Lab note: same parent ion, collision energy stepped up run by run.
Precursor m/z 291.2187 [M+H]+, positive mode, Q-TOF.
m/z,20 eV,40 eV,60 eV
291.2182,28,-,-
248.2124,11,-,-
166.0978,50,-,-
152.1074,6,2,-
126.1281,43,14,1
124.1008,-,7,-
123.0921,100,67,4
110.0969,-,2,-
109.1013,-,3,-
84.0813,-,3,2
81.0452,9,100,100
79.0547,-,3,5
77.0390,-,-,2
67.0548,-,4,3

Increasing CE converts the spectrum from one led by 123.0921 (C7H11N2+) to one led by 81.0452 (C4H5N2+).
1. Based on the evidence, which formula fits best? C16H26N4O
2. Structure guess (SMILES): CC(C)n1ccc(CNC(=O)N2CCC(CC3CC3)C2)n1
